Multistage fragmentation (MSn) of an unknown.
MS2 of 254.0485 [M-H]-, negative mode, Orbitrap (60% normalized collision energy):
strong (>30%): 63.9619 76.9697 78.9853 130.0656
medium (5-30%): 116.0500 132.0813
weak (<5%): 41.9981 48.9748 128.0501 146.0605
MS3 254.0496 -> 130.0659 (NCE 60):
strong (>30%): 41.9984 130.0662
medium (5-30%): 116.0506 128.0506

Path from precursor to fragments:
C11H12NO4S- -(C2H4O4S)-> C9H8N-
Q: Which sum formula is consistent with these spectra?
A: C11H13NO4S
Q: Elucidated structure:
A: CS(=O)(=O)N1CC(CC(=O)O)c2ccccc21
